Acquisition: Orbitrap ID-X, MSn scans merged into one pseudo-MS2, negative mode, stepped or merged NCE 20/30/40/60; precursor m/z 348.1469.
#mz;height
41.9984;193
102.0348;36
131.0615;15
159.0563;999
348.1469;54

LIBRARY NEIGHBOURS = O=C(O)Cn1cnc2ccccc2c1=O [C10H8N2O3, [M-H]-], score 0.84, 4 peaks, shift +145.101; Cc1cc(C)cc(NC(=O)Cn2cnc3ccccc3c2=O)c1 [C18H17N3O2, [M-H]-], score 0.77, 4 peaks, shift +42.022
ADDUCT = [M-H]-
CANDIDATE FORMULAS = C19H19N5O2 (+0.9 ppm), C15H24FNO7 (+1.4 ppm), C10H25ClFN5O5 (+3.9 ppm), C15H27NO6S (-5.0 ppm); 28 CHNOPSFCl formulas within 5 ppm
FORMULA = C19H19N5O2
FRAGMENTS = 159.0563 C9H7N2O-; 102.0348 C7H4N-; 41.9984 CNO-
SMILES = O=C(Cc1n[nH]c(=O)c2ccccc12)NC1CCN(c2ccccn2)C1
